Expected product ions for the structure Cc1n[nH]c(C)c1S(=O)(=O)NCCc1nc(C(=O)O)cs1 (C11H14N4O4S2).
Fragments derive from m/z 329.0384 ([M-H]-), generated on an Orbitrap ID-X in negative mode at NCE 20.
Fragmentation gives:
[56.980, 5] [77.965, 12][NO2S-] [95.061, 20][C5H7N2-] [98.007, 4][C4H4NS-] [125.017, 3][C5H5N2S-] [141.996, 43][C5H4NO2S-] [186.034, 66][C6H8N3O2S-] [188.979, 7][C5H5N2O2S2-]
[285.048, 100][C10H13N4O2S2-] [329.038, 18][C11H13N4O4S2-]
